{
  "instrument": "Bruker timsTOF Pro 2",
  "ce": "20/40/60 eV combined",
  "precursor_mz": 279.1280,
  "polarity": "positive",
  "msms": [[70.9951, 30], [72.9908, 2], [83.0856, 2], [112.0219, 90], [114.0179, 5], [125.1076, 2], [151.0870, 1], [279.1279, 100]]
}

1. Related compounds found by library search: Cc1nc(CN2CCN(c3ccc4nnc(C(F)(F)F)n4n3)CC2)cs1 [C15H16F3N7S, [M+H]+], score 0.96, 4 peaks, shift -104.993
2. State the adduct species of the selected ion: [M+H]+
3. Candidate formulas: C13H24ClO2P (+1.7 ppm), C13H18N4OS (+2.1 ppm), C12H23ClN2OS (-4.5 ppm), C15H19ClN2O (+7.7 ppm), C15H16F2N2O (-8.4 ppm); 21 CHNOPSFCl formulas within 10 ppm
4. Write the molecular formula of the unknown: C13H18N4OS
5. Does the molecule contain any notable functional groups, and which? thiazole
6. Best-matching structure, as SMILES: Cc1nc(CNc2nnc(C3CCCCC3)o2)cs1
